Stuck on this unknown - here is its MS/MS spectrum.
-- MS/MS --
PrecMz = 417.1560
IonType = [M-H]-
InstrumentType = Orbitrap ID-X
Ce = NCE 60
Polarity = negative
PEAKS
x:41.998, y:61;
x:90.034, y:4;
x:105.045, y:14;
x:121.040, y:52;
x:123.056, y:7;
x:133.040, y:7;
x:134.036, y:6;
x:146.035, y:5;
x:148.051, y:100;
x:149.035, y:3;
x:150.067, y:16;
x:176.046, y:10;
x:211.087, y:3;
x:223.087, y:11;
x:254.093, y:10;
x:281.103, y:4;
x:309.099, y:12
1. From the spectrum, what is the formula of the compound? C23H22N4O4
2. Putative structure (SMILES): O=C(NCc1ccc(C(=O)N2CCc3c(nc[nH]c3=O)C2)cc1)OCc1ccccc1
